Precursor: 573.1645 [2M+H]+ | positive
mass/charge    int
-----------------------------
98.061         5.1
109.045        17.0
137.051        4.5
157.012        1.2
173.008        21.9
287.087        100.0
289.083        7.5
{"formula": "C12H15FN2O3S", "fragments": "109.045 C7H6F+; 98.061 C5H8NO+", "diagnostic_ions": "109.045 = fluorobenzyl", "rdbe": "6", "smiles": "Cc1cc(S(=O)(=O)NC2CCC(=O)NC2)ccc1F", "name": "4-fluoro-3-methyl-N-(6-oxopiperidin-3-yl)benzene-1-sulfonamide", "instrument": "Bruker timsTOF Pro 2", "collision_energy": "stepped 20/40/60 eV", "ccs": "222.2"}
